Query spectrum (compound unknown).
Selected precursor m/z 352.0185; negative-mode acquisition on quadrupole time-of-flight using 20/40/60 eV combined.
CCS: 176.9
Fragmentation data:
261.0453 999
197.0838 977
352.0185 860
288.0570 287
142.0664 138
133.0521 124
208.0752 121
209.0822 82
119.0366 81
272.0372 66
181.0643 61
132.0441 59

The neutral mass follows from [M-H]- as 352.0185 + 1.0073 = 353.0258 Da.
131 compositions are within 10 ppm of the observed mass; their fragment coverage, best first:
C11H9FN7O2PS -0.7 ppm, 97%
C12H11N5O4S2 +1.5 ppm, 97%
C13H17Cl2NO4S +0.7 ppm, 91%
Equal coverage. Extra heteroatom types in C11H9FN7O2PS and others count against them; C12H11N5O4S2 stands (+1.5 ppm, RDBE 10).
Given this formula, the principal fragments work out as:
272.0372 C12H8N4O2S-, loss of H2NO2S
133.0521 C6H5N4-, loss of C6H5NO4S2
Substructures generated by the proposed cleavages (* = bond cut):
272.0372 *c1ccc(S(=O)(=O)Nc2ccc3nncn3c2)cc1
133.0521 *Nc1ccc2nncn2c1
With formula C12H11N5O4S2, the structure that explains the spectrum is NS(=O)(=O)c1ccc(S(=O)(=O)Nc2ccc3nncn3c2)cc1.
